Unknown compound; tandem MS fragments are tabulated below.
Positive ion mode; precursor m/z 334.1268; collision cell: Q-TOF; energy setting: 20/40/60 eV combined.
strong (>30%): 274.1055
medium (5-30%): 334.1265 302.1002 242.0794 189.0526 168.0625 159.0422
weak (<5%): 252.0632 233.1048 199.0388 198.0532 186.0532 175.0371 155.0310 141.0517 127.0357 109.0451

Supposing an [M+H]+ ion, M works out to 334.1268 - 1.0073 = 333.1195 Da.
The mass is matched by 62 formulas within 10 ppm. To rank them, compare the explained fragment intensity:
C10H16FN7O5 -0.5 ppm, 99%
C13H15F4N5O -5.3 ppm, 99%
C18H17F2NO3 +5.6 ppm, 99%
C15H18F3NO4 +2.2 ppm, 97%
C13H15N7O4 +2.9 ppm, 97%
Candidates C15H18F3NO4 and C10H16FN7O5 share identical fragment coverage; final call C15H18F3NO4 (+2.2 ppm, RDBE 6).
Peak-by-peak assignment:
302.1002 C14H15F3NO3+, loss of methanol (CH4O)
274.1055 C13H15F3NO2+, loss of C2H4O2
189.0526 C9H8F3O+, loss of C6H11NO3
168.0625 C9H8F2N+, loss of C6H11FO4
159.0422 C8H6F3+, loss of C7H13NO4
What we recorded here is rac-1-[(3R,4R)-3-hydroxy-4-methoxypyrrolidin-1-yl]-2-methoxy-2-[2-(trifluoromethyl)phenyl]ethan-1-one, with formula C15H18F3NO4 and SMILES COC(C(=O)N1CC(O)C(OC)C1)c1ccccc1C(F)(F)F.
This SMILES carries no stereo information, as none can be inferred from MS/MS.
